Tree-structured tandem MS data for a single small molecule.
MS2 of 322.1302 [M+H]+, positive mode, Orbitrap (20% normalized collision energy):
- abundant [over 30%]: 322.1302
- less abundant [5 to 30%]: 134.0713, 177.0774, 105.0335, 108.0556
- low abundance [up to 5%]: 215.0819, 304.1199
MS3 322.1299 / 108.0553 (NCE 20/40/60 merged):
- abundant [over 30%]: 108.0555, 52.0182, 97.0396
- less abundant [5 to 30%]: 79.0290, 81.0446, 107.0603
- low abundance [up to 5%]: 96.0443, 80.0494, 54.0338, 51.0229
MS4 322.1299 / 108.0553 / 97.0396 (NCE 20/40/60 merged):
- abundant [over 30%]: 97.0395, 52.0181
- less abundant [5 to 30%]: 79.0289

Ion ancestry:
C17H16N5O2+, minus C12H10N2O2 gives C5H6N3+
Formula: C17H15N5O2. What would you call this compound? 5-phenyl-N-[1-(pyrazin-2-yl)azetidin-3-yl]-1,2-oxazole-3-carboxamide. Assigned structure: O=C(NC1CN(c2cnccn2)C1)c1cc(-c2ccccc2)on1.
